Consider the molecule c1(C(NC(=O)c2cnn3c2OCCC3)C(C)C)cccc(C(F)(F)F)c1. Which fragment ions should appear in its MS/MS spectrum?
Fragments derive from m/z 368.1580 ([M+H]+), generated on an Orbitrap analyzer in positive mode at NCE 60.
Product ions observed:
strong (>30%): 159.0412 [C8H6F3+] 123.0185 [C5H3N2O2+]
medium (5-30%): 151.0498 [C7H7N2O2+] 111.0185 [C4H3N2O2+]
weak (<5%): 173.0571 168.0765 [C7H10N3O2+] 153.0506 140.0451 [C5H6N3O2+] 125.0705 [C6H9N2O+] 109.0444 [C7H6F+] 97.0392 [C4H5N2O+]
